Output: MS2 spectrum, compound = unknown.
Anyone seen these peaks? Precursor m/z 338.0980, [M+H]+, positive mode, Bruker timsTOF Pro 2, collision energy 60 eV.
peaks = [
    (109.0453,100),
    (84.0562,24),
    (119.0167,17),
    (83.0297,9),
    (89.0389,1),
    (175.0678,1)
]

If [M+H]+ is correct, the neutral compound is 338.0980 - 1.0073 = 337.0907 Da.
Taking C15H16FN3O3S from the 85 candidates at 10 ppm (+3.2 ppm error, RDBE 9).
Interpreting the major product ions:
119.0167 C4H7O2S+, loss of C11H10FN3O
109.0453 C7H6F+, loss of C8H11N3O3S; fluorobenzyl
84.0562 C3H6N3+, loss of C12H11FO3S
Annotation: O=C(Cc1ccccc1F)Nc1ccnn1C1CCS(=O)(=O)C1, C15H16FN3O3S
